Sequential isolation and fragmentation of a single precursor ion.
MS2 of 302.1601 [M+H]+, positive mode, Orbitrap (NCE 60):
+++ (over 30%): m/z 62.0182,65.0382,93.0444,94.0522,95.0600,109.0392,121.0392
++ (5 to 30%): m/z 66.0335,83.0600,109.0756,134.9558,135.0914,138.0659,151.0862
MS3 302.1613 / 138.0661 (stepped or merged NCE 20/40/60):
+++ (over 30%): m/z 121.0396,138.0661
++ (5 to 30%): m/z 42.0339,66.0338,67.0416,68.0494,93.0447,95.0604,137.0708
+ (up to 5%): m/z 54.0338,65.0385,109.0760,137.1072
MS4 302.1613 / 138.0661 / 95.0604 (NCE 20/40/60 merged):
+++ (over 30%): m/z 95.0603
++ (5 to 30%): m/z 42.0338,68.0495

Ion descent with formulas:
C15H20N5O2+, minus C9H12N2O gives C6H8N3O+, minus CHNO gives C5H7N2+
Q: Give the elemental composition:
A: C15H19N5O2
Q: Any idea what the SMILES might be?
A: Cc1nnccc1C(=O)NCC1(c2cnn(C)c2)CCCO1
